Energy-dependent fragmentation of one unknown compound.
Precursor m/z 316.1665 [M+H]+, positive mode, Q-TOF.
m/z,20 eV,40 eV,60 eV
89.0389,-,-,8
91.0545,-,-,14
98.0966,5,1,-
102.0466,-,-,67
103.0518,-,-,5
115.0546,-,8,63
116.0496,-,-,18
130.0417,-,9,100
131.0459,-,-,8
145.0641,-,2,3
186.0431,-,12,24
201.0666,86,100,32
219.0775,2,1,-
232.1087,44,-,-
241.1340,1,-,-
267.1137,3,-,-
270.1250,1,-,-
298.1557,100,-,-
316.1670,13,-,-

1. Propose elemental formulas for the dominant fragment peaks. 298.1557 C17H20N3O2+; 232.1087 C12H14N3O2+; 201.0666 C11H9N2O2+; 186.0431 C10H6N2O2+; 91.0545 C7H7+
2. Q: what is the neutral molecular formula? C17H21N3O3
3. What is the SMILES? COc1ccccc1-c1cc(C(=O)N(C)CC2(CO)CC2)[nH]n1
